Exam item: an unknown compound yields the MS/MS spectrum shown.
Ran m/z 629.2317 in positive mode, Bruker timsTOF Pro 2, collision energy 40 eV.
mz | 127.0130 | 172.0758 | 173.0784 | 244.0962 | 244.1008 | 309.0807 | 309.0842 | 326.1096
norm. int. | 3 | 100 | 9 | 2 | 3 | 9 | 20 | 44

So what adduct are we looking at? [2M+Na]+. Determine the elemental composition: C15H17N3O4. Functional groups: ester; amide; imide; aniline nitrogen; urea; benzene ring. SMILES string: CC(OC(=O)c1ccc(N2CC=CC2)cc1)C(=O)NC(N)=O.
